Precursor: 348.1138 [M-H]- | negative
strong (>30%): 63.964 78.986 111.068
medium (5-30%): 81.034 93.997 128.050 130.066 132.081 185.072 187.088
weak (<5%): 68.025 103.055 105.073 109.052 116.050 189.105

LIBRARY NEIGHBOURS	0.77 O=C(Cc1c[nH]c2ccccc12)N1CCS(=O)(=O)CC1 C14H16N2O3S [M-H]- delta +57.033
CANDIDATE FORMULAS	C16H25Cl2NO3 (-0.2 ppm), C15H19N5O3S (+0.6 ppm), C23H15N3O (-1.2 ppm), C12H26ClF2N3S2 (-4.0 ppm), C13H21F5NO2P (-5.5 ppm); 76 CHNOPSFCl formulas within 10 ppm
FORMULA	C15H19N5O3S
PRECURSOR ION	C15H18N5O3S-
SMILES	CN(Cc1nnc[nH]1)C(=O)C1Cc2ccccc2CN1S(C)(=O)=O
INSTRUMENT	Bruker timsTOF Pro 2
COLLISION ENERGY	60 eV
CCS	177.4
